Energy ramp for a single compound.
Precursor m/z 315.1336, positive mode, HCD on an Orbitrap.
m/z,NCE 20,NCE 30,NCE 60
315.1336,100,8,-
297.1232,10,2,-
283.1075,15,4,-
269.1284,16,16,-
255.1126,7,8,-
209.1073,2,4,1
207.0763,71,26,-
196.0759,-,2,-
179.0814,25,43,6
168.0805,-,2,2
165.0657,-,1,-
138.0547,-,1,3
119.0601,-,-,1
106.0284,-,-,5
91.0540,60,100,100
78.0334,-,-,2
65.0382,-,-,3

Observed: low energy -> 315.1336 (C17H19N2O4+) base peak; high energy -> 91.0540 (C7H7+) base peak.
{"adduct": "[M+H]+", "formula": "C17H18N2O4", "smiles": "COC(=O)C(=Cc1cnc(C)n1Cc1ccccc1)CC(=O)O"}
